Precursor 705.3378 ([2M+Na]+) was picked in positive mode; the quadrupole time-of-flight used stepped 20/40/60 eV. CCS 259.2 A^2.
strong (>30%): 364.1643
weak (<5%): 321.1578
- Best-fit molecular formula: C19H23N3O3
- Can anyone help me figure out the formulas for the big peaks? 364.1643 C19H23N3NaO3+
- Substructure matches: amide; methoxy; urea; benzene ring; piperidine
- Identify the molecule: N3-[(6-methoxynaphthalen-2-yl)methyl]piperidine-1,3-dicarboxamide
- What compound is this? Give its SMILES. COc1ccc2cc(CNC(=O)C3CCCN(C(N)=O)C3)ccc2c1
